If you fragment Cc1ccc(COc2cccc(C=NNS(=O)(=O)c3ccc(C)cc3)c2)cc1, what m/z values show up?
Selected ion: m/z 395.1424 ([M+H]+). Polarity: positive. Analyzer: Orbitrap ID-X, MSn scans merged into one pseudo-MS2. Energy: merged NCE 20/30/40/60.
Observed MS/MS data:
Peak mz Abund Annotation
1 105.0696 1000 C8H9+
2 77.0385 239 C6H5+
3 79.0541 231 C6H7+
4 51.0229 206
5 95.0490 157 C6H7O+
6 395.1423 147 C22H23N2O3S+
7 103.0541 121 C8H7+
8 139.0210 66 C7H7OS+
9 53.0385 48
10 157.0314 48 C7H9O2S+
11 135.0550 43 C7H7N2O+
12 65.0385 40 C5H5+
